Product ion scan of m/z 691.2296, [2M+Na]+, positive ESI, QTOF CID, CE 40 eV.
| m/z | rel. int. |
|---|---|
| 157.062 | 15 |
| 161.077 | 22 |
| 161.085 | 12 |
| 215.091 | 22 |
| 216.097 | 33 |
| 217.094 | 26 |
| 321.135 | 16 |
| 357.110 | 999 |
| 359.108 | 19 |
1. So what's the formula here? C16H19ClN4O2
2. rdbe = 9
3. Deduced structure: Cc1ccc(Cl)c(OC(C)C(=O)Nc2nnc3n2CCCC3)c1
4. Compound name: 2-(2-chloro-5-methylphenoxy)-N-{5H,6H,7H,8H-[1,2,4]triazolo[4,3-a]pyridin-3-yl}propanamide
